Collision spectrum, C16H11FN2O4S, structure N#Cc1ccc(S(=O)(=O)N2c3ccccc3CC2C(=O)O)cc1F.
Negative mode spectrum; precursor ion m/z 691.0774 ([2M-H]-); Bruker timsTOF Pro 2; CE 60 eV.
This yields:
# mz  Abundance
183.988  1.00
120.026  0.99
136.021  0.84
116.050  0.11
100.019  0.02
